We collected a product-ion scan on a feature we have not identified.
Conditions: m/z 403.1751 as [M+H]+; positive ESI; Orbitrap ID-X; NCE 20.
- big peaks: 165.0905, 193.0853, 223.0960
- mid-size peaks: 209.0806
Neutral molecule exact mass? 402.1679. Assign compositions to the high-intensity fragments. 223.0960 C12H15O4+, 193.0853 C11H13O3+, 165.0905 C10H13O2+. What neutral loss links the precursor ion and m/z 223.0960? C10H12O3. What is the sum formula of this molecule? C22H26O7. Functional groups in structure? ketone; methoxy; benzene ring. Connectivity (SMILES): c1c(C)c(OC)cc(C(=O)COCC(=O)c2cc(OC)c(C)cc2OC)c1OC. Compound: 1-(2,5-dimethoxy-4-methylphenyl)-2-[2-(2,5-dimethoxy-4-methylphenyl)-2-oxoethoxy]ethanone.
